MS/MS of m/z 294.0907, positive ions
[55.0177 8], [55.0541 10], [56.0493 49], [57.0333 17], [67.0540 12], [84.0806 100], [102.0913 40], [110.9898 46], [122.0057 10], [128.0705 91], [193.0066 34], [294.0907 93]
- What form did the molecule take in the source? [M+H]+
- Determine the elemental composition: C13H15N3O3S
- Any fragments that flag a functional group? 84.0806 = tetrahydropyridinium (piperidine type)
- Molecular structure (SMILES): O=C(Nc1cc(-c2cccs2)on1)N1CCC(O)CC1
- Which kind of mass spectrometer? Orbitrap ID-X
- Collision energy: stepped or merged NCE 20/30/60
